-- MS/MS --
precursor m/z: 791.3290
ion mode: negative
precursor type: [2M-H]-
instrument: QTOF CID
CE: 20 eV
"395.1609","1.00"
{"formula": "C22H24N2O5"}
